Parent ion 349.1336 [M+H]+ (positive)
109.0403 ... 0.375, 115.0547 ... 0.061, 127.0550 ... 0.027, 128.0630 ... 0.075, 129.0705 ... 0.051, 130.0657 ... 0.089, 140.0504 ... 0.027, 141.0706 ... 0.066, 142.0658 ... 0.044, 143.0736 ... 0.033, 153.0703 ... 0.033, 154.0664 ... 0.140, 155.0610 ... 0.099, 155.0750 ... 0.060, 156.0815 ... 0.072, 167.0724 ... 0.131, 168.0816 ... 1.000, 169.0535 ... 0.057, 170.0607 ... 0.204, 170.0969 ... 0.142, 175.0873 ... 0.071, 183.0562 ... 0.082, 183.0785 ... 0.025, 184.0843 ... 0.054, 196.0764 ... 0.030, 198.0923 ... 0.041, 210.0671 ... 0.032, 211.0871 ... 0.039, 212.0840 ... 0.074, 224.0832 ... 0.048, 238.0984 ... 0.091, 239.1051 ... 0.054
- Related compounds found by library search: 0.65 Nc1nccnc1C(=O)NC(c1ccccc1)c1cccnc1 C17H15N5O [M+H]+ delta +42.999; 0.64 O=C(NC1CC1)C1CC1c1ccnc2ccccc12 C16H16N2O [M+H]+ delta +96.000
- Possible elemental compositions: C16H20N4O3S (+2.0 ppm), C15H22ClFN2O4 (+3.2 ppm), C13H19ClF2N6O (-3.9 ppm), C11H18F2N8OS (-8.4 ppm); 88 CHNOPSFCl formulas within 10 ppm
- Top-ranked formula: C16H20N4O3S
- Give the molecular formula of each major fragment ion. 238.0984 C14H12N3O+, 224.0832 C13H10N3O+, 211.0871 C13H11N2O+, 183.0562 C11H7N2O+, 142.0658 C10H8N+, 130.0657 C9H8N+, 115.0547 C9H7+, 109.0403 C5H5N2O+
- Groups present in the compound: amide, sulfonamide, benzene ring, pyrazole
- Structure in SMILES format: CN(C)S(=O)(=O)c1ccc2c(c1)N(C(=O)c1ccnn1C)CCC2
- Name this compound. N,N-dimethyl-1-(1-methyl-1H-pyrazole-5-carbonyl)-1,2,3,4-tetrahydroquinoline-7-sulfonamide
- Which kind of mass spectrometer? Bruker timsTOF Pro 2
- Which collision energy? 60 eV
- Collision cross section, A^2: 175.9
